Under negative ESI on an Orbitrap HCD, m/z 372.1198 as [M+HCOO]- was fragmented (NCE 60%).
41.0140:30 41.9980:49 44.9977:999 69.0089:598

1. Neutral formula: C17H17N3O4
2. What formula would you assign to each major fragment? 69.0089 C2HN2O-; 41.9980 CNO-
3. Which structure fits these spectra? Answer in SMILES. O=C(Cc1coc2ccccc12)NC1(c2ncon2)CCOCC1
